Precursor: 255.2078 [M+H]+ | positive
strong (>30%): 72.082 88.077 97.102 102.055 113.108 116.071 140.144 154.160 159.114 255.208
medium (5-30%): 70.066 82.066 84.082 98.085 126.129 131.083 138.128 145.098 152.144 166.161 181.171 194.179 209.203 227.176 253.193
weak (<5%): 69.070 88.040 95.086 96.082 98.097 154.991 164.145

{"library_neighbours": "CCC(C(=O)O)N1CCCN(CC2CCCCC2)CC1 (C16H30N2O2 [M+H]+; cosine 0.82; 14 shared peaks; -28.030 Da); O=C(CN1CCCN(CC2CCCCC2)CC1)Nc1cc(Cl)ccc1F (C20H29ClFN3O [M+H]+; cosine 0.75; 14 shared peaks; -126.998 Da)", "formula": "C14H26N2O2", "smiles": "O=C(O)CN1CCCN(CC2CCCCC2)CC1", "instrument": "Bruker timsTOF Pro 2", "collision_energy": "40 eV", "ccs": "160.1"}
